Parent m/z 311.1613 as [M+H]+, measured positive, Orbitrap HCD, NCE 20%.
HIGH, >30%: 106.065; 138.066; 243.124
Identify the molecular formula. C16H18N6O
Peak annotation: 243.124 C13H15N4O+; 138.066 C6H8N3O+; 106.065 C7H8N+
Structural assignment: Cn1nc(NC(=O)Nc2ccc(Cn3ccnc3)cc2)cc1C
